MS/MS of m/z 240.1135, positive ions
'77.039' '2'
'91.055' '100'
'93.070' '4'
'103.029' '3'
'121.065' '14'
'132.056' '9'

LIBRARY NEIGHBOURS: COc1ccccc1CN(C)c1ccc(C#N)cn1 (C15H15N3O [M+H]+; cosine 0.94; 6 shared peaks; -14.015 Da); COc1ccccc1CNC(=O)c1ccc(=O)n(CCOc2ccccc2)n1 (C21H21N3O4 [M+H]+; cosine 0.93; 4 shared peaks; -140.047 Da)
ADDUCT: [M+H]+
NEUTRAL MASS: 239.1059
FORMULA: C14H13N3O
NAME: 6-{[(2-methoxyphenyl)methyl]amino}pyridine-3-carbonitrile
SMILES: COc1ccccc1CNc1ccc(C#N)cn1
INSTRUMENT: Bruker timsTOF Pro 2
COLLISION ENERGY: 40 eV
CCS: 155.6
